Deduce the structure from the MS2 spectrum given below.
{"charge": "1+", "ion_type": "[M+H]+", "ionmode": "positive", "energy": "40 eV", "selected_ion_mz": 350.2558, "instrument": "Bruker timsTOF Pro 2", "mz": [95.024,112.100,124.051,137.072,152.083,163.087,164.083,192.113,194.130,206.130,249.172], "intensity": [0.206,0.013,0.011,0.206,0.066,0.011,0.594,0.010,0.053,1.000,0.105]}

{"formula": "C18H31N5O2", "smiles": "CCN(CC)C(=O)CN1CCCN(C(=O)c2ccnn2C(C)C)CC1"}
